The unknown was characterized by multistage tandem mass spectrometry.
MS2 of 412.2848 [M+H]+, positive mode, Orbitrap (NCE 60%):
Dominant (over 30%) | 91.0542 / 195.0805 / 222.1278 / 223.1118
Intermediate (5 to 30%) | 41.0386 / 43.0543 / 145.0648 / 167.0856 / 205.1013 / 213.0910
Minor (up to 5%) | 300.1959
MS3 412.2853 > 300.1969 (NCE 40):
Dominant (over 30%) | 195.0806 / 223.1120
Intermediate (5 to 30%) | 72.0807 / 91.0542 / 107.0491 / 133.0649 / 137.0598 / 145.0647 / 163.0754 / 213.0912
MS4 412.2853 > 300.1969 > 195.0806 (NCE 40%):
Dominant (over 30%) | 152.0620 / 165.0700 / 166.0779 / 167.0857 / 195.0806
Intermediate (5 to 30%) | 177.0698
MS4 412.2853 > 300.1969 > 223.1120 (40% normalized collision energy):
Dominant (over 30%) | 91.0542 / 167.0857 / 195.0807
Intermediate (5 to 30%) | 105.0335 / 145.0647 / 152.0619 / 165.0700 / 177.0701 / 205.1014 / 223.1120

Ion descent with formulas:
C26H38NO3+ -(C7H12O)-> C19H26NO2+ -(C5H15NO)-> C14H11O+
C26H38NO3+ -(C7H12O)-> C19H26NO2+ -(C3H11NO)-> C16H15O+
Formula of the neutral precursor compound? C26H37NO3. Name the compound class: Benzene and substituted derivatives / Diphenylmethanes. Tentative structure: CC(C)C(=O)Oc1ccc(CO)cc1C(CCN(C(C)C)C(C)C)c1ccccc1. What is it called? Fesoterodine.
